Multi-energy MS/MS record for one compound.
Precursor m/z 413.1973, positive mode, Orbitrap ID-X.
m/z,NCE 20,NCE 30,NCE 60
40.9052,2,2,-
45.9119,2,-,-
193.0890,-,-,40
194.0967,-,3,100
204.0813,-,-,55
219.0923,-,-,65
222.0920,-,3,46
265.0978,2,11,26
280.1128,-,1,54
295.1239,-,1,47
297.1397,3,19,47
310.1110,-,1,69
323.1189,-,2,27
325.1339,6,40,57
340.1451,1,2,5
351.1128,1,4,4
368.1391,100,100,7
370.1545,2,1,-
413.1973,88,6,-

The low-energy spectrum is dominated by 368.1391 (C23H18N3O2+), the high-energy spectrum by 194.0967 (C14H12N+).
{"adduct": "[M+H]+", "fragments": "368.1391 C23H18N3O2+, 325.1339 C22H17N2O+, 323.1189 C22H15N2O+, 310.1110 C21H14N2O+, 297.1397 C21H17N2+, 295.1239 C21H15N2+, 265.0978 C16H13N2O2+, 219.0923 C15H11N2+", "formula": "C25H24N4O2", "smiles": "c1cccc(C(=Nc2cccc(CN(C)C)c2)c2c(O)[nH]c3cc(C(N)=O)ccc23)c1"}
